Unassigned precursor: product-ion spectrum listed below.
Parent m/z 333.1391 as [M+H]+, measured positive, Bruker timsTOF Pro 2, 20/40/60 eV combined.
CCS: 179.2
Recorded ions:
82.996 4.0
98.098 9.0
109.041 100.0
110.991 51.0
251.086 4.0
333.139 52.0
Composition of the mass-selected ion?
C16H21N4O2S+
What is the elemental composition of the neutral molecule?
C16H20N4O2S
How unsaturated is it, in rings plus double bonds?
9
Functional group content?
amide; piperidine; thiophene; pyrazole
Any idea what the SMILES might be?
Cn1cc(C(=O)NCC2CCN(C(=O)c3ccsc3)CC2)cn1
